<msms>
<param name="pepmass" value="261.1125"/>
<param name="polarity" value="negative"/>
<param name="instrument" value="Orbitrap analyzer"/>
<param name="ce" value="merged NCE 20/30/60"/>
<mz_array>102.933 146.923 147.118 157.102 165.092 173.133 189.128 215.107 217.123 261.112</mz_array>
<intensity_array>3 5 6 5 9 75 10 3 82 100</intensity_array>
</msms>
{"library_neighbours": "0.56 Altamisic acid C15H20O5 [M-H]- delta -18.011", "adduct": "[M-H]-", "neutral_mass": "262.1205", "formula": "C15H18O4", "fragments": "217.123 C14H17O2-; 189.128 C13H17O-; 173.133 C13H17-", "name": "pentalenolactone E", "smiles": "C=C1C(=O)OCC2C(C(=O)O)=CC3CC(C)(C)CC132"}
